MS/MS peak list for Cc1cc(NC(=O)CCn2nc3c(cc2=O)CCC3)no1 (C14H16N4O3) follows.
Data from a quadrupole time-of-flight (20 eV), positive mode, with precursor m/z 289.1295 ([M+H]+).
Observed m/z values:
High, >30%: 137.0719 [C7H9N2O+],153.0668 [C7H9N2O2+],191.0823 [C10H11N2O2+]
Low, <5%: 99.0560 [C4H7N2O+],289.1302 [C14H17N4O3+]
Collision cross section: 165.3
